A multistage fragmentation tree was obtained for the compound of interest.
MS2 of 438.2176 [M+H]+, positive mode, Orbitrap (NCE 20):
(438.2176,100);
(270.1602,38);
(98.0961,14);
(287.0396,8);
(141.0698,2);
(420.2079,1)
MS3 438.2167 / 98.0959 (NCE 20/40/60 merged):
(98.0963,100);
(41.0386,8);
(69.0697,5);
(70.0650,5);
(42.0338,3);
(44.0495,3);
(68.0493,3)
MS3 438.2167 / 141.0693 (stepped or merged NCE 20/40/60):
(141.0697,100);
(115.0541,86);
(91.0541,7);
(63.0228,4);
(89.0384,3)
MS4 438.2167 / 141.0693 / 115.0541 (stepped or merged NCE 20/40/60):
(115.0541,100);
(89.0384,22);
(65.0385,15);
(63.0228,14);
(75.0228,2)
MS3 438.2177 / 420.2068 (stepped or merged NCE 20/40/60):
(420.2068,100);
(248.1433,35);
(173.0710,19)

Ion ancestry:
C28H28N3O2+, minus C22H16N2O2 gives C6H12N+
C28H28N3O2+, minus C17H19N3O2 gives C11H9+, minus C2H2 gives C9H7+
C28H28N3O2+, minus H2O gives C28H26N3O+
Question: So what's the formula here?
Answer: C28H27N3O2
Question: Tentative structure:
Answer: O=C(Cc1cccc2ccccc12)N1CCC(Cn2nc(-c3ccccc3)ccc2=O)CC1
